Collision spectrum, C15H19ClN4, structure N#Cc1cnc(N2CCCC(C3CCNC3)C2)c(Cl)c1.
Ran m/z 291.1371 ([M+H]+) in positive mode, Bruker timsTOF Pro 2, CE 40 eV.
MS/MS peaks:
    [67.055, 50] = C5H7+
    [70.066, 30] = C4H8N+
    [77.040, 25] = C6H5+
    [79.055, 46] = C6H7+
    [81.071, 44] = C6H9+
    [82.066, 50] = C5H8N+
    [93.071, 42] = C7H9+
    [95.086, 43] = C7H11+
    [96.081, 53] = C6H10N+
    [109.102, 46] = C8H13+
    [110.097, 69] = C7H12N+
    [138.128, 265] = C9H16N+
    [139.007, 27] = C6H4ClN2+
    [154.017, 68] = C6H5ClN3+
    [166.017, 1000] = C7H5ClN3+
    [180.033, 66] = C8H7ClN3+
    [192.033, 68] = C9H7ClN3+
    [206.049, 32] = C10H9ClN3+
    [246.080, 30] = C13H13ClN3+
    [291.138, 219] = C15H20ClN4+
Ion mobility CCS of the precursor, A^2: 170.6
